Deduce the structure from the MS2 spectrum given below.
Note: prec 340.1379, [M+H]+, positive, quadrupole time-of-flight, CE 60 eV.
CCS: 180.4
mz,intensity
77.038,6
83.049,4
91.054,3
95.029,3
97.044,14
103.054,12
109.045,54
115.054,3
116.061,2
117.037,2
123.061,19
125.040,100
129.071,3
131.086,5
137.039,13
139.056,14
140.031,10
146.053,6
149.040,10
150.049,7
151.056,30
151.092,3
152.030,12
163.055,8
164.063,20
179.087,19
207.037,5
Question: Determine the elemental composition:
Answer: C17H22FNO3S
Question: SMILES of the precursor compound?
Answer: CC1(C)CC(NC(=O)C2(O)CCSCC2)c2ccc(F)cc2O1
